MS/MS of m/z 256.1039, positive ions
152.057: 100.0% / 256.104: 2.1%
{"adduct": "[M+H]+", "neutral_mass": "255.0968", "formula": "C9H13N5O4", "fragments": "152.057 C5H6N5O+", "np_class": "Alkaloids / Pseudoalkaloids", "groups": "alcohol, imidazole, pyrimidine", "smiles": "Nc1nc(=O)c2ncn(COC(CO)CO)c2[nH]1", "name": "Ganciclovir", "reported_from": "Homo sapiens, Acremonium persicinum", "instrument": "Orbitrap ID-X", "collision_energy": "15% (normalized)"}
